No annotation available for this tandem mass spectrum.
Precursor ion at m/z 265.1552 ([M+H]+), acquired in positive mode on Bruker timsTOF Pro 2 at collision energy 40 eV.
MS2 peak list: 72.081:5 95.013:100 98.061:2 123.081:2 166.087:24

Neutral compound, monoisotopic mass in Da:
264.1474
Composition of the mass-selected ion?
C14H21N2O3+
What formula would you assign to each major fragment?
166.087 C9H12NO2+; 95.013 C5H3O2+; 72.081 C4H10N+
m/z 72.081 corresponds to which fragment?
C4H10N+
The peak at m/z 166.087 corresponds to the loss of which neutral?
C5H9NO
What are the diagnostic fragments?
72.081 = valine immonium
Based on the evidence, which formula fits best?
C14H20N2O3
How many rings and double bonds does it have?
6
What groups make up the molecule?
amide; pyrrolidine; furan
In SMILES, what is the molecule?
CC(C)C(NC(=O)c1ccco1)C(=O)N1CCCC1
